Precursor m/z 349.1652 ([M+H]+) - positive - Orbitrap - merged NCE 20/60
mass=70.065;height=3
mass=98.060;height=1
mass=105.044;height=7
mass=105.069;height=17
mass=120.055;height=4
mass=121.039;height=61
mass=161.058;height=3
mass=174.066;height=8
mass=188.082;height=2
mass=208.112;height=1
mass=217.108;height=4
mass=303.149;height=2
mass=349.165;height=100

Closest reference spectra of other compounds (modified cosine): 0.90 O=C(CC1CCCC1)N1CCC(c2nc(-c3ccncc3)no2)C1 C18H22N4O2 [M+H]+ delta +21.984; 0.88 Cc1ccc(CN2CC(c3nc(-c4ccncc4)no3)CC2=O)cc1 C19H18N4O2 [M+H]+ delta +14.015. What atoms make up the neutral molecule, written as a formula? C20H20N4O2. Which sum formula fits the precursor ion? C20H21N4O2+. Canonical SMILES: Cc1ccccc1CC(=O)N1CCC(c2nc(-c3ccncc3)no2)C1. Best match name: 2-(2-METHYLPHENYL)-1-{3-[3-(PYRIDIN-4-YL)-1,2,4-OXADIAZOL-5-YL]PYRROLIDIN-1-YL}ETHAN-1-ONE.
